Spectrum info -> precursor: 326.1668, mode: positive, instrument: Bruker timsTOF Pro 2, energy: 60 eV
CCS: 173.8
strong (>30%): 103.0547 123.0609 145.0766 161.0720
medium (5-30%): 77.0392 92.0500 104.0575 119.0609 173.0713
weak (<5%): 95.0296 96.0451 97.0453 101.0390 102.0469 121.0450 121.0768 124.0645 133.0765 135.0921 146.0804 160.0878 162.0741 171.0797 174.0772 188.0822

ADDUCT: [M+H]+
NEUTRAL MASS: 325.1590
PRECURSOR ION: C19H21FN3O+
FRAGMENTS: 161.0720 C9H9N2O+; 123.0609 C8H8F+; 103.0547 C8H7+
FORMULA: C19H20FN3O
RDBE: 11
GROUPS: tertiary amine, benzene ring, pyridine, pyrimidine, aryl fluoride
SMILES: Cc1cccn2c(=O)cc(CN(C)C(C)c3ccc(F)cc3)nc12
NAME: 2-({[1-(4-fluorophenyl)ethyl](methyl)amino}methyl)-9-methyl-4H-pyrido[1,2-a]pyrimidin-4-one
